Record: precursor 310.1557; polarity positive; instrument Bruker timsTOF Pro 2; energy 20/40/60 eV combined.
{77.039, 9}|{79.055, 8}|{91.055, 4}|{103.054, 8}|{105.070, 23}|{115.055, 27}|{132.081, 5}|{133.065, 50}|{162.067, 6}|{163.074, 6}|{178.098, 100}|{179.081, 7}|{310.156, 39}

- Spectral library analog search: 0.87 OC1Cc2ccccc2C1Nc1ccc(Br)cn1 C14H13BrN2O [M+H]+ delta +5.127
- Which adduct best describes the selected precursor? [M+H-H2O]+
- Which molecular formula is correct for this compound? C18H21N3O3
- Label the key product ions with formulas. 178.098 C9H12N3O+, 133.065 C9H9O+, 115.055 C9H7+, 105.070 C8H9+, 77.039 C6H5+
- What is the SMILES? CCc1n[nH]c(=O)c(C(=O)NC2c3ccccc3CC2O)c1CC
